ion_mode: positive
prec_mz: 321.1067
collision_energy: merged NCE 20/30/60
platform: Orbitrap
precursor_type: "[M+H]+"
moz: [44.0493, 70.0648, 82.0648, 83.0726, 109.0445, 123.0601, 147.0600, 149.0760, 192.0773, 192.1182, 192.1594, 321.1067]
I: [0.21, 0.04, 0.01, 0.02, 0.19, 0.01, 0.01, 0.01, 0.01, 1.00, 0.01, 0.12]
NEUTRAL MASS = 320.0995
PRECURSOR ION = C16H18FN2O2S+
FRAGMENTS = 192.1182 C12H15FN+, 109.0445 C7H6F+, 70.0648 C4H8N+, 44.0493 C2H6N+
DIAGNOSTIC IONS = 109.0445 = fluorobenzyl, 70.0648 = pyrrolinium (proline/pyrrolidine immonium)
FORMULA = C16H17FN2O2S
RDBE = 9
GROUPS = carboxylic acid, tertiary amine, benzene ring, pyrrolidine, thiazole, aryl fluoride
SMILES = O=C(O)c1csc(CN2CCCC2Cc2ccc(F)cc2)n1
